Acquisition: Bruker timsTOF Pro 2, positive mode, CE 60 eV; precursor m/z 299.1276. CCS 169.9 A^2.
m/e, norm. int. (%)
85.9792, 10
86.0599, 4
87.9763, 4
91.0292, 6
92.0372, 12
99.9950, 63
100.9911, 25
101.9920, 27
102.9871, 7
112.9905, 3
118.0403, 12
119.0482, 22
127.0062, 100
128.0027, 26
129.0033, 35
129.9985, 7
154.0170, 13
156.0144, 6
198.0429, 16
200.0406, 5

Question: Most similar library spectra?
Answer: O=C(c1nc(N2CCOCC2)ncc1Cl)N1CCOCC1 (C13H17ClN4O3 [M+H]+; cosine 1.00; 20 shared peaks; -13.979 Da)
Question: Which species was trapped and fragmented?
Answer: [M+H]+
Question: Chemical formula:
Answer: C13H19ClN4O2
Question: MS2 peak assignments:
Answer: 198.0429 C8H9ClN3O+, 154.0170 C6H5ClN3+, 128.0027 C4H3ClN3+
Question: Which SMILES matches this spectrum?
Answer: CC(C)(C)NC(=O)c1nc(N2CCOCC2)ncc1Cl
